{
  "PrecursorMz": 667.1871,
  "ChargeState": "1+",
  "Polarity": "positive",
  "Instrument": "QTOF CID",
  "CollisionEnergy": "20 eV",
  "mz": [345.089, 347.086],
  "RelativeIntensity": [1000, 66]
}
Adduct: [2M+Na]+
Monoisotopic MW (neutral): 322.0987
Formula: C15H18N2O4S
PRECURSOR_FORMULA: C30H36N4NaO8S2+
Hydrogen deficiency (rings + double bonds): 8
